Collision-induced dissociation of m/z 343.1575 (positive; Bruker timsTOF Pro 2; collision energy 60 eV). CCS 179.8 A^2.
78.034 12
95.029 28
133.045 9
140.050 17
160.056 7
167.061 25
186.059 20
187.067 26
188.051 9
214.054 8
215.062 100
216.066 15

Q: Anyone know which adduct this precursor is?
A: [M+H]+
Q: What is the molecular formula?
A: C18H19FN4O2
Q: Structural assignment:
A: NC(=O)C1CCN(C(=O)c2cccnc2Nc2cccc(F)c2)CC1
